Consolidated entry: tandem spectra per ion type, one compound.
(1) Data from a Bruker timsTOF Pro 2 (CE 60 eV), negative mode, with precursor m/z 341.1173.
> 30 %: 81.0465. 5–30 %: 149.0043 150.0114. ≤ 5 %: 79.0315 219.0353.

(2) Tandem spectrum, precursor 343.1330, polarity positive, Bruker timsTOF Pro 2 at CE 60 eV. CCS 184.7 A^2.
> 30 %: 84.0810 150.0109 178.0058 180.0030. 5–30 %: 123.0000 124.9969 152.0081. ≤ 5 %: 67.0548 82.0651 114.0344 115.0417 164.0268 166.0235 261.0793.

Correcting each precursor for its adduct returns 342.1246 from 341.1173 as [M-H]-, 342.1257 from 343.1330 as [M+H]+.
Predicted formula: C18H19ClN4O
Give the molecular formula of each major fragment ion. from the [M-H]- precursor, 150.0114 C8H5ClN-, 149.0043 C8H4ClN-, 81.0465 C4H5N2-
Give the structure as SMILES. Cc1cnn(CC2CCCN2C(=O)c2c[nH]c3cc(Cl)ccc23)c1
